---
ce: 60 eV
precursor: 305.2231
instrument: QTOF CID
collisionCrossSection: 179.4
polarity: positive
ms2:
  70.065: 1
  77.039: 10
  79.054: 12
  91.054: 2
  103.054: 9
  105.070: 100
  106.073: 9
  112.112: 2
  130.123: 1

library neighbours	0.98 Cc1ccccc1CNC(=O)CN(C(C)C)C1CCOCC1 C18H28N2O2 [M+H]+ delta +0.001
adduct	[M+H]+
candidate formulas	C18H28N2O2 (+2.5 ppm), C13H29ClN6 (+5.3 ppm), C15H32N2O2S (-8.6 ppm); 9 CHNOPSFCl formulas within 10 ppm
formula	C18H28N2O2
diagnostic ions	77.039 = phenyl
groups	alcohol, urea, benzene ring, piperidine
smiles	CCC(NC(=O)N1CCC(C)(CO)CC1)c1ccc(C)cc1
